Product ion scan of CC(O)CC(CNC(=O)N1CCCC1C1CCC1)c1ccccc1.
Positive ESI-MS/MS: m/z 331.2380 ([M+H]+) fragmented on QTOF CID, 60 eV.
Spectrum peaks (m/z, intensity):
67.0546 100 "C5H7+"
77.0386 21 "C6H5+"
79.0545 70 "C6H7+"
80.0493 24 "C5H6N+"
81.0698 74 "C6H9+"
91.0546 48 "C7H7+"
96.0809 87 "C6H10N+"
109.0888 26 "C7H11N+"
109.1013 27 "C8H13+"
110.0968 43 "C7H12N+"
124.1123 45 "C8H14N+"
134.0972 31 "C9H12N+"
